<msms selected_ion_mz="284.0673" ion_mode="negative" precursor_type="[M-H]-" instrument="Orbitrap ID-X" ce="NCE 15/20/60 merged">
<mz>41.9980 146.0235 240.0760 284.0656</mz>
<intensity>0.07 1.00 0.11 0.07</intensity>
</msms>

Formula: C14H11N3O4
Precursor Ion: C14H10N3O4-
Fragments: 240.0760 C13H10N3O2-; 146.0235 C8H4NO2-; 41.9980 CNO-
Class: Carboxylic acids and derivatives / Amino acids, peptides, and analogues
Groups: carboxylic acid; imide; benzene ring; imidazole
Smiles: O=C(O)C(Cc1cnc[nH]1)N1C(=O)c2ccccc2C1=O
Name: phathalic-anhydride L-histidine
